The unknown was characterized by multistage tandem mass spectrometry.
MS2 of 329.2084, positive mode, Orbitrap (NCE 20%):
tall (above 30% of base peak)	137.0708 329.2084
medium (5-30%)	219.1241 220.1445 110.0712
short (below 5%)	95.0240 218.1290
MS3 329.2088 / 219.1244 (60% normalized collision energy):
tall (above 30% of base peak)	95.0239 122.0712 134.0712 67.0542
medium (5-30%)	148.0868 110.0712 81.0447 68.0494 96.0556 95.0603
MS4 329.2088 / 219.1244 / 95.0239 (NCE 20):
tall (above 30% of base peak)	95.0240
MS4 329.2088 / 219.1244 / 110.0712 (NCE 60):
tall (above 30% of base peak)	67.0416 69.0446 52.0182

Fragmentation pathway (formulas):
C17H25N6O+, minus C6H10N2 gives C11H15N4O+, minus C7H12N2 gives C4H3N2O+
C17H25N6O+, minus C6H10N2 gives C11H15N4O+, minus C6H7NO gives C5H8N3+
adduct	[M+H]+
formula	C17H24N6O
smiles	CC(C)n1cc(C(=O)N2CCC(N(C)c3cccnn3)CC2)cn1
